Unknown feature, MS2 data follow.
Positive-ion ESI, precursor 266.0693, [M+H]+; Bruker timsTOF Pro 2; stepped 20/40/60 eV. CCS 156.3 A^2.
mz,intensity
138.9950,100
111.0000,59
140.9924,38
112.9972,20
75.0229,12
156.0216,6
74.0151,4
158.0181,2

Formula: C12H12ClN3O2
Smiles: CC(C)(NC(=O)c1ccc(Cl)cc1)c1ncon1
